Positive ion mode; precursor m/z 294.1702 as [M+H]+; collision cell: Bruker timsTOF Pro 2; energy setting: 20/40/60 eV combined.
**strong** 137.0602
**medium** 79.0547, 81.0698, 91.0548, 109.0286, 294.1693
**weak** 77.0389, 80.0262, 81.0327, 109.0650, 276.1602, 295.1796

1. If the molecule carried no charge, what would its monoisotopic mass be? 293.1627
2. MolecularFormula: C16H23NO4
3. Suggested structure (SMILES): CCCc1occc1C(=O)NC1CC(O)C12CCOCC2
